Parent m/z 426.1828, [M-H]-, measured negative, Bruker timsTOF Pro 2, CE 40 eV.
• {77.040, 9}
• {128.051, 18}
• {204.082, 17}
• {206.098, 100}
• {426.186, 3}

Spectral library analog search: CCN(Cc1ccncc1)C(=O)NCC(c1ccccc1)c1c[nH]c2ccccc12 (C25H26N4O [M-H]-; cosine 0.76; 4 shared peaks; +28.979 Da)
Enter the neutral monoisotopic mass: 427.1896
Predicted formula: C26H25N3O3
Assigned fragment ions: 206.098 C15H12N-, 204.082 C15H10N-, 128.051 C9H6N-, 77.040 C6H5-
Sum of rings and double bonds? 16
Give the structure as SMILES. O=C(NC1CCN(C(=O)c2ccco2)CC1)c1cc2ccccc2n1Cc1ccccc1
